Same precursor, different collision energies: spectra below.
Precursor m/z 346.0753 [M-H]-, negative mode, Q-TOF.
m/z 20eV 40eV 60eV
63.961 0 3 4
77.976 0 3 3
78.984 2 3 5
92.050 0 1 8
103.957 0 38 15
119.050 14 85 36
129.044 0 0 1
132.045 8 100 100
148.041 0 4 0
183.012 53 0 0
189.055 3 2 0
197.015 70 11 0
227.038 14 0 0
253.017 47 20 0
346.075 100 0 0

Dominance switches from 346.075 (C17H16NO5S-) to 132.045 (C8H6NO-) across the collision energy range.
Label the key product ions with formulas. 253.017 C11H9O5S-, 227.038 C10H11O4S-, 197.015 C8H7NO3S-, 183.012 C8H7O3S-, 132.045 C8H6NO-, 119.050 C8H7O-, 103.957 C2O3S-. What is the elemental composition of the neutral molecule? C17H17NO5S. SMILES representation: C1COc2cccc(CS(=O)(=O)CC(=O)Nc3ccccc3)c2O1.
